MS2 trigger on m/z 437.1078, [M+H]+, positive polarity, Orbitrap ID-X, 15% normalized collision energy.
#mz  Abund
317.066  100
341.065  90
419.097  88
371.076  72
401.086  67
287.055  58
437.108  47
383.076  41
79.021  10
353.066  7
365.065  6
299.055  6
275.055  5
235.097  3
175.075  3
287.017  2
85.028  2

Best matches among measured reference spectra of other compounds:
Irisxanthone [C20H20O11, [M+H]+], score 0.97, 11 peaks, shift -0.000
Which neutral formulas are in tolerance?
C20H20O11 (-0.1 ppm), C16H25ClN4O4S2 (-0.1 ppm), C17H21FO12 (-2.7 ppm); 153 CHNOPSFCl formulas within 5 ppm
Formula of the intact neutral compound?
C20H20O11
Compound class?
Organoheterocyclic compounds > Benzopyrans
NPClassifier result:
Shikimates and Phenylpropanoids / Xanthones
Structure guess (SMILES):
COc1cc2c(=O)c3c(O)c(C4OC(CO)C(O)C(O)C4O)c(O)cc3oc2cc1O
Exam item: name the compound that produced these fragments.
7-O-Methylmangiferin
Which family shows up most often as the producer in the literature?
Polygalaceae
